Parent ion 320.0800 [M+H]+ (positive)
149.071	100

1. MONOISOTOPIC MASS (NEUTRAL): 319.0724
2. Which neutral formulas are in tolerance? C15H14ClN3O3 (+1.1 ppm), C12H15ClFN3O4 (-2.5 ppm), C13H13N5O3S (-3.7 ppm), C13H18FNO3S2 (+4.7 ppm), C15H14ClF4N (-7.4 ppm); 67 CHNOPSFCl formulas within 10 ppm
3. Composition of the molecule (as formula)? C15H14ClN3O3
4. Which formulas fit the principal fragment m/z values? 149.071 C8H9N2O+
5. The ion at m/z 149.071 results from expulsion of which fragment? C7H6ClNO2
6. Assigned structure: c12c(C(=O)Nc3cc(Cl)cc(C(=O)O)c3)n[nH]c1CCCC2
7. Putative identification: 3-chloro-5-(4,5,6,7-tetrahydro-1H-indazole-3-amido)benzoic acid
8. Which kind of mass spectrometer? Bruker timsTOF Pro 2
9. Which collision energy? 20 eV
10. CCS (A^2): 178.8
